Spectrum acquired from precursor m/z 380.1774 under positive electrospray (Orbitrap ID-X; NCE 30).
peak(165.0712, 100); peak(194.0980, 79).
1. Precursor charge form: [M+H]+
2. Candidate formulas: C16H28Cl2FN5 (-1.2 ppm), C22H22FN3O2 (+1.4 ppm), C14H29N5O3S2 (-2.8 ppm), C14H26F5N3OS (-4.1 ppm), C17H22F5N3O (+4.8 ppm); 39 CHNOPSFCl formulas within 5 ppm
3. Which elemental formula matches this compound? C22H22FN3O2
4. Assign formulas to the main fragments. 194.0980 C11H13FNO+, 165.0712 C10H10FO+
5. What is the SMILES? O=C(CCCN1CC=C(n2c(=O)[nH]c3ccccc32)CC1)c1ccc(F)cc1
6. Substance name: droperidol
